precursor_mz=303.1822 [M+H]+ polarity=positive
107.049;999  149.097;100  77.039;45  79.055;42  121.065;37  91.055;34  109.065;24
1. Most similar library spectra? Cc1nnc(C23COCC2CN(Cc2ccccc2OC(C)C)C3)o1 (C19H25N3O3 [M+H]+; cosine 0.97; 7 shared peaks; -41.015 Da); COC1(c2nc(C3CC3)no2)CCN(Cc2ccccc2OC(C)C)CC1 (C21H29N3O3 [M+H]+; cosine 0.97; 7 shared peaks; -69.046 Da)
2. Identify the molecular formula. C16H22N4O2
3. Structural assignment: CC(C)Oc1ccccc1CNC(=O)NCCn1ccnc1
4. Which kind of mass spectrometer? Bruker timsTOF Pro 2
5. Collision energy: 40 eV
6. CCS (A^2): 165.0
